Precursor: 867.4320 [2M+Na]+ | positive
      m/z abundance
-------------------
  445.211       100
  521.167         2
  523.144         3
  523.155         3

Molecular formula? C25H30N2O4. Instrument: Bruker timsTOF Pro 2. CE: 40 eV. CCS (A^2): 285.8.
